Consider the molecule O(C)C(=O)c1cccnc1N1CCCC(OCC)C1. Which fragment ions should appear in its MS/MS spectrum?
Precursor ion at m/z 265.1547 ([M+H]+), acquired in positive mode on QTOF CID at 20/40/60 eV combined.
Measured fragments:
intense, 30-100%: 159.056 187.087 219.113 265.155
moderate, 5-30%: 78.034 104.050 106.029 131.061 133.040 165.066 169.076 191.082 233.129
faint, 0-5%: 145.040 147.056 168.069
Collision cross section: 155.6
